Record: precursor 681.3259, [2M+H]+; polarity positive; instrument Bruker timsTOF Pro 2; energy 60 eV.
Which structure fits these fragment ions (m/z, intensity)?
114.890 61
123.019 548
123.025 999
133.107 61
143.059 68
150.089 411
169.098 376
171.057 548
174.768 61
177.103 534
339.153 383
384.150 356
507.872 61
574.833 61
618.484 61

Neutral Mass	340.1587
Formula	C20H21FN2O2
Name	1-(4-fluorobenzoyl)-N-(3-methylphenyl)piperidine-4-carboxamide
Smiles	Cc1cccc(NC(=O)C2CCN(C(=O)c3ccc(F)cc3)CC2)c1
